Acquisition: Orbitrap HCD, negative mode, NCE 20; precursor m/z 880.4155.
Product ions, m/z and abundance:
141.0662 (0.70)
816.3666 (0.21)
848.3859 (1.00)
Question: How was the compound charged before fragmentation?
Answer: [M-H]-
Question: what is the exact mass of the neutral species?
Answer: 881.4224
Question: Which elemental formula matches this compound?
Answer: C49H55N9O7
Question: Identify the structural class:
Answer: Amino acids, peptides, and analogues
Question: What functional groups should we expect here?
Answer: amide, methoxy, carbamate, benzene ring, indole, pyrrolidine, imidazole
Question: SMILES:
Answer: c1(C2CCCN2C(=O)C(NC(=O)OC)C(C)C)ncc(-c2ccc3c(c2)OC(c2ccccc2)n2c-3cc3cc(-c4cnc(C5CCCN5C(=O)C(NC(=O)OC)C(C)C)[nH]4)ccc32)[nH]1
Question: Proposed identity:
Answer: Elbasvir
